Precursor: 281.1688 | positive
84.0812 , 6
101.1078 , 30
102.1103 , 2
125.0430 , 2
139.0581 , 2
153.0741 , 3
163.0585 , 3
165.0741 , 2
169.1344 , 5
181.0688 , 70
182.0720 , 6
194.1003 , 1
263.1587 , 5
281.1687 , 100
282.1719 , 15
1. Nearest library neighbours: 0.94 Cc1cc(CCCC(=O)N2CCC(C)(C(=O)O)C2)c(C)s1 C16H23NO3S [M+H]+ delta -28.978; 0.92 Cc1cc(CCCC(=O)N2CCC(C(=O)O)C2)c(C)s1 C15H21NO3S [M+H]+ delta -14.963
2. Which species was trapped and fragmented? [M+H]+
3. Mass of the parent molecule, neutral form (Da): 280.1609
4. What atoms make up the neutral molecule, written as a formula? C15H24N2OS
5. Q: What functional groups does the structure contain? amide; primary amine; pyrrolidine; thiophene
6. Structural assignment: C(N)C1CCN(C(=O)CCCc2cc(C)sc2C)C1
7. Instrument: Bruker timsTOF Pro 2
8. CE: 20 eV
9. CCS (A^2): 162.5
